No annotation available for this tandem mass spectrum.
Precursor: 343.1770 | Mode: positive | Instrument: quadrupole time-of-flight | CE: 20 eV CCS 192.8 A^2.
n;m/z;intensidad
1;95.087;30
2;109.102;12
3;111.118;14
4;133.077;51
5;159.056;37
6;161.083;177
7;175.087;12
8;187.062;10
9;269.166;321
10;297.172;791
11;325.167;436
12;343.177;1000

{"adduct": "[M+H]+", "neutral_losses": "H2O (water) to 325.167, CH2O2 (formic acid (or H2O + CO)) to 297.172", "formula": "C18H22N4O3", "smiles": "O=C(CC1(C(=O)O)CCCCCC1)Nc1cccc(-n2ccnn2)c1"}
